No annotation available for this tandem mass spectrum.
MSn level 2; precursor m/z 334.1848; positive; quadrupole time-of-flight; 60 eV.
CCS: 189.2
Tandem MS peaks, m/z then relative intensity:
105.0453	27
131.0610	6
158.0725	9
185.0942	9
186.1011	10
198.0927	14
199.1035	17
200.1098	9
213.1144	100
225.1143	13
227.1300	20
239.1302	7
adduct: [M+H]+
formula: C17H21F2N5
smiles: n1c(N2CCN(CC(F)F)CC2)cc(CC)nc1-c1ccncc1
